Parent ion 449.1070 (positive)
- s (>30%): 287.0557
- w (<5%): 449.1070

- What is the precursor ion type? [M+H]+
- What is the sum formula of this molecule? C21H20O11
- What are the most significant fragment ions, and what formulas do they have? 287.0557 C15H11O6+
- Compound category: Flavonoids / Flavonoid glycosides
- Biosynthetic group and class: Shikimates and Phenylpropanoids / Flavonoids / Flavones
- SMILES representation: O=c1cc(-c2ccc(OC3OC(CO)C(O)C(O)C3O)c(O)c2)oc2cc(O)cc(O)c12
- Compound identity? luteolin-4'-o-glucoside
- Instrument: Orbitrap ID-X
- Collision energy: NCE 30
